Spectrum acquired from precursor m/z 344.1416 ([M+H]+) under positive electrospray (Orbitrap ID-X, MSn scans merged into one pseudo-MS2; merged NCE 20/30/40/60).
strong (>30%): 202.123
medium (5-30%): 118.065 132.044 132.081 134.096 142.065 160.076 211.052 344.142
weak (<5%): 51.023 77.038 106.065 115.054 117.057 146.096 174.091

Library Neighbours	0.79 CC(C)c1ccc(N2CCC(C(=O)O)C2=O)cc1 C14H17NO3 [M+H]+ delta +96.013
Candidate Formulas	C15H19F2N3O4 (-0.1 ppm), C20H22ClNO2 (+1.2 ppm), C10H19F6N3O3 (+3.7 ppm); 29 CHNOPSFCl formulas within 5 ppm
Formula	C20H22ClNO2
Precursor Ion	C20H23ClNO2+
Fragments	202.123 C13H16NO+; 132.044 C8H6NO+; 118.065 C8H8N+
Smiles	Cc1cc(Cl)ccc1OCCCC(=O)N1CCCc2ccccc21
